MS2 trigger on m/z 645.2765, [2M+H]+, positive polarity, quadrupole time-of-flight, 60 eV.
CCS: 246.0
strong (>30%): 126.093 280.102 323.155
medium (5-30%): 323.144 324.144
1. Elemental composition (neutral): C16H22N2O3S
2. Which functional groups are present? amide; sulfone; secondary amine; benzene ring; piperidine
3. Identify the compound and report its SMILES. CC1NCCCC1C(=O)NCc1ccc2c(c1)CCS2(=O)=O
4. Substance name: N-[(1,1-dioxo-2,3-dihydro-1lambda6-benzothiophen-5-yl)methyl]-2-methylpiperidine-3-carboxamide
